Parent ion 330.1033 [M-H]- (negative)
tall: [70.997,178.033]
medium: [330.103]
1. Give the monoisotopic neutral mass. 331.1103
2. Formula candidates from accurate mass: C13H11F2N9 (+0.1 ppm), C15H17N5O2S (+0.8 ppm), C10H18ClN9S (+3.4 ppm), C16H18N3O3P (+6.0 ppm), C14H22Cl2F3N (+7.4 ppm); 56 CHNOPSFCl formulas within 10 ppm
3. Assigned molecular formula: C15H17N5O2S
4. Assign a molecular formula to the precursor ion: C15H16N5O2S-
5. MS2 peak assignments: 178.033 C9H8NOS-
6. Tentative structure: CCn1cnnc1CNC(=O)c1sc(-c2ccc(C)o2)nc1C
7. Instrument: Bruker timsTOF Pro 2
8. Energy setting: 20/40/60 eV combined
9. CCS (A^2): 184.7
